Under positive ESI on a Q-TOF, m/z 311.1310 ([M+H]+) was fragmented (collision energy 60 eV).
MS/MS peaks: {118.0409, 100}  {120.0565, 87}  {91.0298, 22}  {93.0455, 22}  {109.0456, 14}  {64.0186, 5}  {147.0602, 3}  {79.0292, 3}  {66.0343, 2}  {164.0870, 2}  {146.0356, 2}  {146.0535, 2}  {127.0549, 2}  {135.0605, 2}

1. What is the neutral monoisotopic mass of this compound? 310.1230
2. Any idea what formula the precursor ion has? C17H16FN4O+
3. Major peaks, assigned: 147.0602 C10H8F+; 109.0456 C7H6F+; 64.0186 C4H2N+
4. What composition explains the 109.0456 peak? C7H6F+
5. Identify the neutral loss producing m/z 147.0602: C7H8N4O
6. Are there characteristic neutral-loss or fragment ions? 109.0456 = fluorobenzyl
7. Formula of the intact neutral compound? C17H15FN4O
8. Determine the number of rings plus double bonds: 12
9. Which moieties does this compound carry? amide, benzene ring, pyrrolidine, imidazole, aryl fluoride
10. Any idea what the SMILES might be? O=C(c1nccn2ccnc12)N1CCC(c2ccccc2F)C1
